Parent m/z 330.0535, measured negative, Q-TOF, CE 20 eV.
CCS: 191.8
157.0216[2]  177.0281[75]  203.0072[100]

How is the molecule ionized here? [M-H]-
Composition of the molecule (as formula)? C13H12F3N3O2S
Assigned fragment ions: 203.0072 C7H2F3N2O2-; 177.0281 C6H4F3N2O-
Compound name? 1-[2-oxo-5-(trifluoromethyl)-1,2-dihydropyridin-3-yl]-3-[2-(thiophen-3-yl)ethyl]urea
Resolved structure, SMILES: O=C(NCCc1ccsc1)Nc1cc(C(F)(F)F)c[nH]c1=O
